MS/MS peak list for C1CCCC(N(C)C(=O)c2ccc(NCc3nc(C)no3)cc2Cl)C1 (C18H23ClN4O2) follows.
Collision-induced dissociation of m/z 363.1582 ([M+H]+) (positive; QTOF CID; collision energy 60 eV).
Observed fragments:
   Ion m/z      int %
=====================
    77.038         11
   102.034         15
   104.050         11
   105.058         15
   136.980          8
   138.011         16
   139.019         12
   140.027         54
   166.006         91
   179.037         17
   197.048        100
CCS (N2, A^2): 188.6
